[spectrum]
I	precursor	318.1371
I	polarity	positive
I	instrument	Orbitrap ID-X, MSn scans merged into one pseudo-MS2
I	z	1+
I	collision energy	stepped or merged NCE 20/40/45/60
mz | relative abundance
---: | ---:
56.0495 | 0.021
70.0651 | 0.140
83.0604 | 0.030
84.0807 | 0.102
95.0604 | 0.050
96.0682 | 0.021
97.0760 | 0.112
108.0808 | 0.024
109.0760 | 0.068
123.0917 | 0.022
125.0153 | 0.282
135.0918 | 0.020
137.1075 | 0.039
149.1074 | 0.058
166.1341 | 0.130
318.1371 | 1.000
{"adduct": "[M+H]+", "neutral_mass": "317.1295", "formula": "C17H20ClN3O", "rdbe": "9", "smiles": "Cn1cncc1C1CCCN(C(=O)Cc2ccccc2Cl)C1"}
